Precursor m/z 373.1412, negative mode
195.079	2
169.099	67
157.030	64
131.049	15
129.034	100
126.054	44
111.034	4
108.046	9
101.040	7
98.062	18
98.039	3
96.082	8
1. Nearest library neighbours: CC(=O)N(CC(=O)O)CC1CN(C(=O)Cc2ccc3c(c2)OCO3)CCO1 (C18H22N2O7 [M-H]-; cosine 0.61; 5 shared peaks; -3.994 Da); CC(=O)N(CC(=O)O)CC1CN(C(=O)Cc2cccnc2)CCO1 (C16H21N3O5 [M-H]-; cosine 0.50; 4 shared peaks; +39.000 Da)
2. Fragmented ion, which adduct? [M+HCOO]-
3. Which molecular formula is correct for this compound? C18H20N2O4
4. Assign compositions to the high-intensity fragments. 169.099 C8H13N2O2-, 157.030 C10H5O2-, 131.049 C9H7O-, 129.034 C9H5O-, 108.046 C6H6NO-, 101.040 C8H5-, 98.062 C5H8NO-, 96.082 C6H10N-
5. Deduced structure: NC(=O)C12CCOCC1CN(C(=O)Cc1cc3ccccc3o1)C2
6. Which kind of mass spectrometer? Bruker timsTOF Pro 2
7. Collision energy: 60 eV
8. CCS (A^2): 188.3
